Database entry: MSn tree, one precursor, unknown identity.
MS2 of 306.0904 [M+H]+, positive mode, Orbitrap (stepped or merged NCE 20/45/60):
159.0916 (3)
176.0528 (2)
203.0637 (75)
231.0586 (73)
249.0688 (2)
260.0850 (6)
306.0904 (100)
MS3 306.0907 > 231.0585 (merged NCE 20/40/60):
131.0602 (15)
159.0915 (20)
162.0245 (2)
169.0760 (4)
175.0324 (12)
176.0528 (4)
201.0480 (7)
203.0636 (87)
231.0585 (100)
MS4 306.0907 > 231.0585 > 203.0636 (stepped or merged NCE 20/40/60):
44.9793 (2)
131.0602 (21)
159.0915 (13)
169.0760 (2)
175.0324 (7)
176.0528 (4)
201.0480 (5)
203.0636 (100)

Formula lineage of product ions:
C14H16N3O3S+ -(C2H5NO2)-> C12H11N2OS+ -(CO)-> C11H11N2S+
Formula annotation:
C14H15N3O3S
Structure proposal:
Nc1c(C(=O)NCC(=O)O)sc2nc3c(cc12)CCCC3
